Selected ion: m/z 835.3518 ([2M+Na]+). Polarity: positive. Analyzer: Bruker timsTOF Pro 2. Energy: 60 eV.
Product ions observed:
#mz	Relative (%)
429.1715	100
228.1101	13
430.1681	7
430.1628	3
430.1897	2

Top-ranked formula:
C20H24F2N4O3
What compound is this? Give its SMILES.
Fc1cc(F)ccc1OCC(=O)NCC1CCn2ncc(C(=O)NC(C)C)c2C1
